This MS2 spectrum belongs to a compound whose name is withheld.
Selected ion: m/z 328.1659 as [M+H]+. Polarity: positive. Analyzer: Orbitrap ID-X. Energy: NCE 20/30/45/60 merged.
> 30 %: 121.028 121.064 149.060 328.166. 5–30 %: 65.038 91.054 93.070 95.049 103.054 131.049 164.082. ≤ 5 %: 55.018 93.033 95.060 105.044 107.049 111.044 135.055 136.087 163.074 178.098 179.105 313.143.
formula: C18H21N3O3
smiles: O(CC)c1ccccc1C(=O)N1CCN(C)c2nc(OC)ccc21
